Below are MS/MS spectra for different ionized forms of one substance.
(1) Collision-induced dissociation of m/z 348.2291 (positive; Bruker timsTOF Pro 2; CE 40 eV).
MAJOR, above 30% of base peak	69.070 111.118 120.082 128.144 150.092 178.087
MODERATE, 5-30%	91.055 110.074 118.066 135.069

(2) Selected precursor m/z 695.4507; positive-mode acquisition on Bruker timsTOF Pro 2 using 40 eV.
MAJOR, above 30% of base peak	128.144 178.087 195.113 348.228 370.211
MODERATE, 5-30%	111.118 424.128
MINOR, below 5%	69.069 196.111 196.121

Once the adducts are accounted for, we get 347.2218 from 348.2291 as [M+H]+; 347.2217 from 695.4507 as [2M+H]+.
Formula: C19H29N3O3
Fragments: from the [2M+H]+ precursor, 348.228 C19H30N3O3+, 195.113 C10H15N2O2+, 178.087 C10H12NO2+, 128.144 C8H18N+, 111.118 C8H15+
Smiles: COCC(=O)Nc1cccc(CNC(=O)NCC2CCC(C)CC2)c1
